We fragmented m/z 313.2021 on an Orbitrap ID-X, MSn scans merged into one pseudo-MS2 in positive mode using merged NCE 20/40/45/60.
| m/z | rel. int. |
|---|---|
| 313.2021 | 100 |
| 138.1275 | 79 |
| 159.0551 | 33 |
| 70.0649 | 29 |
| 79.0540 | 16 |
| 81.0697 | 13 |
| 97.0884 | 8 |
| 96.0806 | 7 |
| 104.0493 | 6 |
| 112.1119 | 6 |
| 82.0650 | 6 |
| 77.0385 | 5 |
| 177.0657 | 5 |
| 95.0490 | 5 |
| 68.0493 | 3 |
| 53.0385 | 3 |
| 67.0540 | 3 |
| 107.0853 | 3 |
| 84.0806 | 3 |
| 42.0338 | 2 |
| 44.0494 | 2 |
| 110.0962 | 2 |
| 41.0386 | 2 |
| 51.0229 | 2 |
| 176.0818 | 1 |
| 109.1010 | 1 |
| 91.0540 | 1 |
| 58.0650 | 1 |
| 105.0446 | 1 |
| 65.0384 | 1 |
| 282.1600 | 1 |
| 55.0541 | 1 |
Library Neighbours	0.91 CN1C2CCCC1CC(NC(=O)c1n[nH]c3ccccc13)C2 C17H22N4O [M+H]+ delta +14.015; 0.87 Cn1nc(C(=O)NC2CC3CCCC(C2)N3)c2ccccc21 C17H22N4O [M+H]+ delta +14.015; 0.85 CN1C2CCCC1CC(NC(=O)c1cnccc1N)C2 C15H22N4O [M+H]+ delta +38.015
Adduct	[M+H]+
Formula	C18H24N4O
Class	Indazoles
Smiles	CN1C2CCCC1CC(NC(=O)c1nn(C)c3ccccc13)C2
Name	exo-Granisetron
